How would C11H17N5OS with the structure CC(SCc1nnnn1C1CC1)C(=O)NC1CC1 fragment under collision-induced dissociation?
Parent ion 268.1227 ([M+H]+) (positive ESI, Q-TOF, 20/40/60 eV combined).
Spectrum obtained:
strong (>30%): 100.022 183.071 211.065
medium (5-30%): 70.066 73.011 85.012 102.038 112.023 116.053 127.033 158.063 268.123
weak (<5%): 126.038 129.049 144.048 155.039
